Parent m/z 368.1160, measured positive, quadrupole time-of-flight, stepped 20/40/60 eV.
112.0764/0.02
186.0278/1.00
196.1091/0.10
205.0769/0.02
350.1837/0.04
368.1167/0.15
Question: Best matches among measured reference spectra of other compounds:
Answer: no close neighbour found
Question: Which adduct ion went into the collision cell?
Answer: [M+Na]+
Question: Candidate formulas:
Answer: C11H22F3N5S2 (-0.3 ppm), C11H23NO11 (-1.0 ppm), C16H19N5O2S (+2.4 ppm), C21H16FN3O (-2.8 ppm), C14H21FN3O4P (+4.1 ppm); 67 CHNOPSFCl formulas within 10 ppm
Question: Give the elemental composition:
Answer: C16H19N5O2S
Question: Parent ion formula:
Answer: C16H19N5NaO2S+
Question: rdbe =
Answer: 10
Question: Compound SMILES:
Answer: NC(=O)c1cccc(NC(=O)N2CCN(Cc3ccsc3)CC2)n1
Question: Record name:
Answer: N-(6-carbamoylpyridin-2-yl)-4-[(thiophen-3-yl)methyl]piperazine-1-carboxamide
